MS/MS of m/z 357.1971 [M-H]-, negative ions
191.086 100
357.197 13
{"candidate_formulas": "C16H30N4O3S (+1.4 ppm), C18H28F2N2O3 (-6.8 ppm), C14H29F3N4OS (+8.3 ppm), C21H30N2OS (-9.8 ppm); 40 CHNOPSFCl formulas within 10 ppm", "formula": "C16H30N4O3S", "smiles": "C1CCC(CNS(C)(=O)=O)CN1C(=O)NC1CCN(C2CC2)CC1", "instrument": "Bruker timsTOF Pro 2", "collision_energy": "20 eV", "ccs": "186.7"}
